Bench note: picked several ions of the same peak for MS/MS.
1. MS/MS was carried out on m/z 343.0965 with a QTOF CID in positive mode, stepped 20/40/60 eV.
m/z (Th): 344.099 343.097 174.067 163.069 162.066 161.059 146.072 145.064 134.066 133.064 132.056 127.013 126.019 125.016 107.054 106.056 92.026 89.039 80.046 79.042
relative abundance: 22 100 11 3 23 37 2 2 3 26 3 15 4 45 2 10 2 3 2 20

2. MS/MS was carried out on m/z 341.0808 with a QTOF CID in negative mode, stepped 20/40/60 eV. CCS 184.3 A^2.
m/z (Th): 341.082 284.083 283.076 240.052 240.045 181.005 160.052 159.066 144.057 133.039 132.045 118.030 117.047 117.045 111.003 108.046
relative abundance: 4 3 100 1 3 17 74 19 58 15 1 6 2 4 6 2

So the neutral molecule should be 342.0892 from 343.0965 as [M+H]+; 342.0881 from 341.0808 as [M-H]-.
{"formula": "C17H15ClN4O2", "fragments": "from the [M+H]+ precursor, 174.067 C9H8N3O+; 162.066 C8H8N3O+; 133.064 C9H9O+; 125.016 C7H6Cl+; 89.039 C7H5+", "smiles": "O=C(COc1cccc(-n2cncn2)c1)NCc1ccc(Cl)cc1"}
